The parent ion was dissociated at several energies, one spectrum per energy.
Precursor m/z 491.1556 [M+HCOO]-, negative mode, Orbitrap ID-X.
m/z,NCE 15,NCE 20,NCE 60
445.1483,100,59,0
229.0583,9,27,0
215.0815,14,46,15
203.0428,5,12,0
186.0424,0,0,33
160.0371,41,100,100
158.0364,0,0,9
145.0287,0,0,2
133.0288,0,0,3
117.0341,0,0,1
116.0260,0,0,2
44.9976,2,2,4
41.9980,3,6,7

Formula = C22H21F3N4O3
Smiles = CCOc1ccc(-c2ccc(=O)n(CCNC(=O)Nc3ccc(C(F)(F)F)cc3)n2)cc1
